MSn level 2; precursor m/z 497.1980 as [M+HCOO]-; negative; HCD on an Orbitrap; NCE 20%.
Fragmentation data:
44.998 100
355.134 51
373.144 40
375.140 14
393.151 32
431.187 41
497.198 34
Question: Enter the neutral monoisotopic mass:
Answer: 452.2010
Question: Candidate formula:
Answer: C24H30F2O6
Question: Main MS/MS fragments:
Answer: 431.187 C24H28FO6-
Question: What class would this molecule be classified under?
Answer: Hydroxysteroids
Question: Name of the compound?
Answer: Fluocinolone acetonide
Question: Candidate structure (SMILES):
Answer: CC1(C)OC2CC3C4CC(F)C5=CC(=O)C=CC5(C)C4(F)C(O)CC3(C)C2(C(=O)CO)O1
